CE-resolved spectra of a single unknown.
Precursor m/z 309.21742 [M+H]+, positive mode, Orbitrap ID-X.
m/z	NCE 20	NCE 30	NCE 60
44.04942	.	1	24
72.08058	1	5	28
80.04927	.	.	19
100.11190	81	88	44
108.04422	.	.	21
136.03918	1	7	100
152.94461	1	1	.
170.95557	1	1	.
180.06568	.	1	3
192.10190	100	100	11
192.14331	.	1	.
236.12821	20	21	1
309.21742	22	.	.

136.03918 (C7H6NO2+) becomes the base peak at high energy, while 192.10190 (C11H14NO2+) holds that role at low energy.
{"fragments": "236.12821 C13H18NO3+, 192.10190 C11H14NO2+, 136.03918 C7H6NO2+, 108.04422 C6H6NO+, 100.11190 C6H14N+, 80.04927 C5H6N+, 72.08058 C4H10N+, 44.04942 C2H6N+", "formula": "C17H28N2O3", "smiles": "CCCCOc1cc(C(=O)OCCN(CC)CC)ccc1N", "name": "Oxybuprocaine"}
